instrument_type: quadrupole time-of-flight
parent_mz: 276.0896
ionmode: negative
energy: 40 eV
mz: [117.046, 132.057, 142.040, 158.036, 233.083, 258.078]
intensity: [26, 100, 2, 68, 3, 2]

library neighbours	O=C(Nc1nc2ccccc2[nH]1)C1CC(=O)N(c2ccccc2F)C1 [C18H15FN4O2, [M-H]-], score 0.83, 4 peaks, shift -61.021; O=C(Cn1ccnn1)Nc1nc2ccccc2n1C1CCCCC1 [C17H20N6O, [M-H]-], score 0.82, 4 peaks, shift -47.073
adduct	[M-H]-
candidate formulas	C8H17F2NO7 (-1.6 ppm), C15H11N5O (+1.9 ppm), C9H18F3NO3S (+3.3 ppm); 23 CHNOPSFCl formulas within 10 ppm
formula	C15H11N5O
name	N-(1H-1,3-benzodiazol-2-yl)-1H-indazole-3-carboxamide
smiles	O=C(Nc1nc2ccccc2[nH]1)c1n[nH]c2ccccc12
